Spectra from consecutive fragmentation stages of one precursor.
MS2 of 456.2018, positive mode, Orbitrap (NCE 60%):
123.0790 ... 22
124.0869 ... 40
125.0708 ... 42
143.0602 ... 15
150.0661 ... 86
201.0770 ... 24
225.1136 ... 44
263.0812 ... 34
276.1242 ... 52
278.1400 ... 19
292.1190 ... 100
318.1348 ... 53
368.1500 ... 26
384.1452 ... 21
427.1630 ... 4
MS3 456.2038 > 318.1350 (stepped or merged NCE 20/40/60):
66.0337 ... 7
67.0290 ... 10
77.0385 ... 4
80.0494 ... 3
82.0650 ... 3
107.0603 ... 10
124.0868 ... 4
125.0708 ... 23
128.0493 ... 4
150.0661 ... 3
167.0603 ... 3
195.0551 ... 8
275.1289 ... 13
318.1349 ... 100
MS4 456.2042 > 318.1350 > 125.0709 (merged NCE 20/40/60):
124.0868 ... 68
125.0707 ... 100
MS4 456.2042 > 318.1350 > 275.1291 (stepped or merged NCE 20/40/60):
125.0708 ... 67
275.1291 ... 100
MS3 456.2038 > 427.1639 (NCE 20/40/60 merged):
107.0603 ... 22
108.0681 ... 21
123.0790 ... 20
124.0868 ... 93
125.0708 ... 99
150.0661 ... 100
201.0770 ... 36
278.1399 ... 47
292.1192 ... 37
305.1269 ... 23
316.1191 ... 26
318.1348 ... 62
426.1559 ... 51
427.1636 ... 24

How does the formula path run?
C26H26N5O3+ -(C8H10O2)-> C18H16N5O+ -(CHNO)-> C17H15N4+
C26H26N5O3+ -(C2H5)-> C24H21N5O3+
Precursor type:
[M+H]+
What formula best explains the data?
C26H25N5O3
SMILES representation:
CCOc1cc(C2CC(=O)Nc3c2c(-c2ccccc2)nn3-c2nc(C)cc(C)n2)ccc1O
